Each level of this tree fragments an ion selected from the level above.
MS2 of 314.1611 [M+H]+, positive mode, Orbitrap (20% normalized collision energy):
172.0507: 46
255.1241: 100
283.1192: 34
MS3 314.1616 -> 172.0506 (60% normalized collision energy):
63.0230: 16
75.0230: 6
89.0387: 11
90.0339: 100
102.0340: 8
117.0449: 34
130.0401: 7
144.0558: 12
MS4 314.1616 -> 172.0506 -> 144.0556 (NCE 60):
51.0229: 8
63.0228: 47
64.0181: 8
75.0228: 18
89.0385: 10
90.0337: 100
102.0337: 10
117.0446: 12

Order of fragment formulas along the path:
C16H20N5O2+ -(C7H14N2O)-> C9H6N3O+ -(CO)-> C8H6N3+
1. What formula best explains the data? C16H19N5O2
2. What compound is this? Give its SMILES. CNC(=O)C1CCCCN1C(=O)c1cccc(-c2ncn[nH]2)c1
